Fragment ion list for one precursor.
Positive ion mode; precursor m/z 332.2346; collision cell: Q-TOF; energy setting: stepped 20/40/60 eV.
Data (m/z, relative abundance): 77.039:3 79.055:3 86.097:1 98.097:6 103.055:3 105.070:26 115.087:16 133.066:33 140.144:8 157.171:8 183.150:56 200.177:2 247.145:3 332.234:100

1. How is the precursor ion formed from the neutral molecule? [M+H]+
2. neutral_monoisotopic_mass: 331.2260
3. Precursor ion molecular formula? C19H30N3O2+
4. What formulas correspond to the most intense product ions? 183.150 C10H19N2O+, 133.066 C9H9O+, 105.070 C8H9+
5. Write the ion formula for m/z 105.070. C8H9+
6. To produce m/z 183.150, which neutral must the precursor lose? C9H11NO
7. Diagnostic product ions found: 77.039 = phenyl
8. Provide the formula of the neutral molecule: C19H29N3O2
9. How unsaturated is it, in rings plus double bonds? 7
10. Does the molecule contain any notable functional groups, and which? tertiary amine, urea, benzene ring, piperidine
11. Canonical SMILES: CC(CNC(=O)NC1CCOc2ccccc21)CN1CCCCC1
